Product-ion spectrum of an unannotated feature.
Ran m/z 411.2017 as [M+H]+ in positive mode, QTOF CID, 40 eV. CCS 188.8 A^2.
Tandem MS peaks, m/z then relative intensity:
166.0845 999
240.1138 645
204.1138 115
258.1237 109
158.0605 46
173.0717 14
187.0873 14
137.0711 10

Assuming [M+H]+, what neutral mass results? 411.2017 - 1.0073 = 410.1944 Da.
Of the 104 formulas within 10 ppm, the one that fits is C20H25F3N4O2 (+3.6 ppm, RDBE 9).
Peak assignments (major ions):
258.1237 C14H16N3O2+, loss of C6H10F3N
166.0845 C7H11F3N+, loss of C13H15N3O2
158.0605 C10H8NO+, loss of C10H18F3N3O
Bond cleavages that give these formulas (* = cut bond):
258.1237 *CCC(=O)Nc1c(C)n(C)n(-c2ccccc2)c1=O
166.0845 *CN1CCCC(C(F)(F)F)C1
Confirmed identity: N-(1,5-dimethyl-3-oxo-2-phenyl-2,3-dihydro-1H-pyrazol-4-yl)-3-[3-(trifluoromethyl)piperidin-1-yl]propanamide, C20H25F3N4O2, C1CC(C(F)(F)F)CN(CCC(=O)Nc2c(C)n(C)n(-c3ccccc3)c2=O)C1
